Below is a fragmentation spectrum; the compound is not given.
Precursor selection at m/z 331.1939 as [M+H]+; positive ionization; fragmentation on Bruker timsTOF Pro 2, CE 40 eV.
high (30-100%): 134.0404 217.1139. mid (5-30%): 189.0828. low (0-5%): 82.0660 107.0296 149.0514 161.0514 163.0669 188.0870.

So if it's [M+H]+, the molecule itself is 331.1939 - 1.0073 = 330.1866 Da.
Mass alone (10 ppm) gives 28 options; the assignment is C18H23FN4O, error +3.1 ppm, RDBE 9.
Fragment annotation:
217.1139 C13H14FN2+, loss of C5H10N2O
189.0828 C11H10FN2+, loss of C7H14N2O
163.0669 C9H8FN2+, loss of C9H16N2O
134.0404 C8H5FN+, loss of C10H19N3O
What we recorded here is 1-{1-[(4-cyano-2-fluorophenyl)methyl]piperidin-4-yl}pyrrolidine-2-carboxamide, with formula C18H23FN4O and SMILES N#Cc1ccc(CN2CCC(N3CCCC3C(N)=O)CC2)c(F)c1.
